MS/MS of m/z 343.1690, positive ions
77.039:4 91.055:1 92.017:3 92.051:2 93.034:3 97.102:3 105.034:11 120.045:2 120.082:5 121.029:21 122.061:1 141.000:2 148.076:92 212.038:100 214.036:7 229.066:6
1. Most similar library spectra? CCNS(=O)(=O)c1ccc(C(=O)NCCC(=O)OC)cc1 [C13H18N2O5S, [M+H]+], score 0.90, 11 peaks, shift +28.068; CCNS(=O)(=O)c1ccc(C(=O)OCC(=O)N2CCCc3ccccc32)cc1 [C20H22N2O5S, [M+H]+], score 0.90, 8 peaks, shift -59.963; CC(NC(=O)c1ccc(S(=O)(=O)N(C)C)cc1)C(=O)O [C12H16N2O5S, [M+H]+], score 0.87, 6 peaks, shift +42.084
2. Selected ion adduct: [M+H]+
3. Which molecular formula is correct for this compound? C16H26N2O4S
4. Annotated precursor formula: C16H27N2O4S+
5. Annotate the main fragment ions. 212.038 C9H10NO3S+; 148.076 C9H10NO+; 105.034 C7H5O+
6. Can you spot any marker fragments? 105.034 = benzoyl, 77.039 = phenyl
7. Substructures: amide, alcohol, sulfonamide, benzene ring
8. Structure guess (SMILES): c1cc(S(=O)(=O)NCC)ccc1C(=O)NCC(O)CC(C)(C)C
9. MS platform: Bruker timsTOF Pro 2
10. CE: 40 eV
11. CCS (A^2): 192.3
